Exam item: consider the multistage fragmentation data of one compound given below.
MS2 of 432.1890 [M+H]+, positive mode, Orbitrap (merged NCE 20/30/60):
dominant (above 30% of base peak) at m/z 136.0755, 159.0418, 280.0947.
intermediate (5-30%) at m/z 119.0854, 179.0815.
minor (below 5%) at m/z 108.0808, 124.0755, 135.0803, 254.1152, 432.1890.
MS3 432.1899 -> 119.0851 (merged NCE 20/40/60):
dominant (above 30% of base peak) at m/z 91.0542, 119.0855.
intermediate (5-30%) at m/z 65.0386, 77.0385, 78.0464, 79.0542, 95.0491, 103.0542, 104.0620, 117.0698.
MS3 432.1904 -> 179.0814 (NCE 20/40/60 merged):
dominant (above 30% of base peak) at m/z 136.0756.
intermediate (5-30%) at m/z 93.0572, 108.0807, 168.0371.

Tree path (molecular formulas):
C23H25F3N3O2+ -(C14H14F3N)-> C9H11N2O2+
Formula	C23H24F3N3O2
Name	DM-01
Smiles	Cc1cc(C)c(CNC(=O)c2c(C)cn(Cc3ccc(C(F)(F)F)cc3)c2C)c(=O)[nH]1
